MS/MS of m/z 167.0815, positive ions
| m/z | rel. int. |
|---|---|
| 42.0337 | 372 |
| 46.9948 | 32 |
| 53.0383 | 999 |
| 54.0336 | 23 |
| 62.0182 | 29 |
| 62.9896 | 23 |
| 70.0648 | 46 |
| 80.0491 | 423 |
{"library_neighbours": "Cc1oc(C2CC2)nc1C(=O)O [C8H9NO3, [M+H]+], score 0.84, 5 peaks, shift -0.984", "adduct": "[M+H]+", "neutral_mass": "166.0742", "candidate_formulas": "C8H10N2O2 (0.0 ppm)", "formula": "C8H10N2O2", "class": "Organoheterocyclic compounds > Diazines", "groups": "carboxylic acid", "smiles": "Cc1nc(C)c(C(=O)O)nc1C", "instrument": "Orbitrap ID-X", "collision_energy": "NCE 60"}
